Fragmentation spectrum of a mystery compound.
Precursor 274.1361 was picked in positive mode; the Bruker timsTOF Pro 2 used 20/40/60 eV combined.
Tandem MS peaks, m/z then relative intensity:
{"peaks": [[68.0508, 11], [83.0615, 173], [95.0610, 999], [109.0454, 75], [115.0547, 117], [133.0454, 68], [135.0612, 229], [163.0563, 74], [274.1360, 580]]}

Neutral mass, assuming [M+H]+: 274.1361 - 1.0073 = 273.1288 Da.
Candidates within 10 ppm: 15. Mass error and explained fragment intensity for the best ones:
C12H17F2N3O2 -0.2 ppm, 75%
C15H16FN3O +4.0 ppm, 89%
C12H20FN3OS -8.4 ppm, 75%
C8H13F2N9 +9.6 ppm, 85%
m/z 163.0563 unexplained by C8H13F2N9; explained by C15H16FN3O as C10H8FO+.
Assigned: C15H16FN3O; ppm error +4.0; rings + double bonds 9.
Working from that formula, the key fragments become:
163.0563 C10H8FO+, loss of C5H9N3
135.0612 C9H8F+, loss of C6H9N3O
133.0454 C9H6F+, loss of C6H11N3O
115.0547 C9H7+, loss of C6H10FN3O
109.0454 C7H6F+, loss of C8H11N3O; fluorobenzyl
83.0615 C4H7N2+, loss of C11H10FNO
Portions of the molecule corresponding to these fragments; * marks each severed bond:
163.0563 *C(=O)C1(c2ccc(F)cc2)CC1
135.0612 *C1(c2ccc(F)cc2)CC1
133.0454 *C1(c2ccc(F)cc2)CC1
115.0547 *c1ccc(C2(*)CC2)cc1
Confirmed: Cn1cc(CNC(=O)C2(c3ccc(F)cc3)CC2)cn1 (C15H16FN3O).
Similar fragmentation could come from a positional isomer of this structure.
